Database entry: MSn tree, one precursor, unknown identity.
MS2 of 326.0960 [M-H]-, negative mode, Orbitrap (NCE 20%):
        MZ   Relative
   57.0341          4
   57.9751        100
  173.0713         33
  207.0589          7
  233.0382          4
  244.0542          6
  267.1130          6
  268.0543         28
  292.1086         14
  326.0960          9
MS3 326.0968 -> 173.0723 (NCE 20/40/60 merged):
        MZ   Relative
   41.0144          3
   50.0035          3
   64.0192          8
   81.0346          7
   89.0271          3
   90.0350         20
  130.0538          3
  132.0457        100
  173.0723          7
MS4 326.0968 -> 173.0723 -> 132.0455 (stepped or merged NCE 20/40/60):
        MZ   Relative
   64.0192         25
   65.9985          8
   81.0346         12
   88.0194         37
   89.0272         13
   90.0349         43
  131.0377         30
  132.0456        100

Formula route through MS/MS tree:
C17H16N3O2S- -(C7H7NOS)-> C10H9N2O- -(C2H3N)-> C8H6NO-
Question: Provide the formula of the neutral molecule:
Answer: C17H17N3O2S
Question: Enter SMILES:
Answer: CC1=C(C(=O)Nc2ccccc2)C(c2ccc(C)o2)NC(=S)N1
